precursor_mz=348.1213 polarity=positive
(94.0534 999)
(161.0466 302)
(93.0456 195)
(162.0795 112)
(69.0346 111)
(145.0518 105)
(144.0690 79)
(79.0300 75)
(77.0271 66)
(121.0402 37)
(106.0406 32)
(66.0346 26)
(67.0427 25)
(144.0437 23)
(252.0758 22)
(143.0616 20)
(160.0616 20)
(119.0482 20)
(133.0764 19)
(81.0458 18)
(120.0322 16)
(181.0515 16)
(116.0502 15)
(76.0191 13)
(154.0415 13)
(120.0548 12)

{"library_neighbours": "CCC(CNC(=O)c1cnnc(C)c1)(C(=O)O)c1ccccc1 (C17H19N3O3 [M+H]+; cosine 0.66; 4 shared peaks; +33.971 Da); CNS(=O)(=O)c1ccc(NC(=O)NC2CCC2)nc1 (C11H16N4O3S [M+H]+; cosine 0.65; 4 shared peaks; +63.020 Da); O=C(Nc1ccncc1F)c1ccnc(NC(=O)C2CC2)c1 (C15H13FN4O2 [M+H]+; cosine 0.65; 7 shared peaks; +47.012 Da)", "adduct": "[M+H]+", "formula": "C17H13N7O2", "fragments": "161.0466 C7H5N4O+; 145.0518 C7H5N4+; 144.0690 C9H8N2+; 121.0402 C6H5N2O+; 94.0534 C5H6N2+; 93.0456 C5H5N2+; 77.0271 C5H3N+; 69.0346 C4H5O+", "groups": "amide; pyridine; imidazole", "smiles": "c1(-c2noc(-c3ccnc(NC(=O)C4CC4)c3)n2)cnc2cnccn12", "instrument": "Bruker timsTOF Pro 2", "collision_energy": "60 eV", "ccs": "191.4"}
